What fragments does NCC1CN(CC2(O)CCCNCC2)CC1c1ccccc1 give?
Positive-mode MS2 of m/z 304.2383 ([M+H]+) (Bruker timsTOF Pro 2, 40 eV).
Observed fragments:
| m/z | rel. int. |
|---|---|
| 67.055 | 9 |
| 81.071 | 15 |
| 82.066 | 12 |
| 94.066 | 4 |
| 98.098 | 11 |
| 100.075 | 12 |
| 110.097 | 41 |
| 112.114 | 24 |
| 128.107 | 100 |
| 129.071 | 7 |
| 144.082 | 4 |
| 146.099 | 5 |
| 200.143 | 5 |
Ion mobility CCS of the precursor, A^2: 175.4
